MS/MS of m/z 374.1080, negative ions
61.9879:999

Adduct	[M+Cl]-
Neutral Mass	339.1383
Formula	C19H18FN3O2
Instrument	Orbitrap ID-X
Collision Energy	NCE 60
